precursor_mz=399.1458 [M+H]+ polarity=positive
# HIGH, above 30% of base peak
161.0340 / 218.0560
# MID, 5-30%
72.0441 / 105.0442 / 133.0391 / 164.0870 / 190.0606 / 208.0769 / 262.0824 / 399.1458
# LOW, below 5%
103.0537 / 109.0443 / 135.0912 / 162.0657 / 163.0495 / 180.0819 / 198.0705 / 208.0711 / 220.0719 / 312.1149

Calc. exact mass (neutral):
398.1390
Formula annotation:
C20H19FN4O4
Can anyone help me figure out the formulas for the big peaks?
218.0560 C10H8N3O3+, 190.0606 C9H8N3O2+, 161.0340 C8H5N2O2+
Which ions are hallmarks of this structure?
109.0443 = fluorobenzyl
Putative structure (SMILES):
Cn1c(=O)c2cc(C(=O)N3CCOC(c4ccccc4F)C3)cnc2n(C)c1=O
Instrument:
Orbitrap ID-X
Collision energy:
NCE 20/30/60 merged
